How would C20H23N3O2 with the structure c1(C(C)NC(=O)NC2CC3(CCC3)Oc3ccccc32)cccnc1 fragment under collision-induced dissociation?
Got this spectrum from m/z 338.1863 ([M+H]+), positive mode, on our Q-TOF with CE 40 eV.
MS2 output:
91.055:17 106.065:16 107.049:22 122.060:12 123.092:8 131.049:46 134.048:5 145.065:15 145.102:5 149.071:100 166.098:7 173.097:9
CCS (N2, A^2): 184.9
